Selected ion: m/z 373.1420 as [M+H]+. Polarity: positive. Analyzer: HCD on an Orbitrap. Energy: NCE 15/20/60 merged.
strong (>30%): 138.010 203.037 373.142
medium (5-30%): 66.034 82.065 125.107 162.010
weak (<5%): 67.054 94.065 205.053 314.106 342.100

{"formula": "C19H21ClN4O2", "smiles": "CNC(=O)C1CCN(C(=O)c2cc(C)nc(-c3ccc(Cl)cc3)n2)CC1"}
